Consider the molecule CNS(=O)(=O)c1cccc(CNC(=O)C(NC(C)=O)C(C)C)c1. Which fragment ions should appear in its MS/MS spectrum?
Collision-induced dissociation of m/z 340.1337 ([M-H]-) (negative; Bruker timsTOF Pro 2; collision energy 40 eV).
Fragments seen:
93.997 5 CH4NO2S-
106.065 5 C7H8N-
115.087 8 C5H11N2O-
135.089 3
135.093 6
168.013 3 C7H6NO2S-
197.035 2
199.056 31 C8H11N2O2S-
232.145 4
234.161 34
269.095 7 C12H17N2O3S-
298.124 100 C13H20N3O3S-
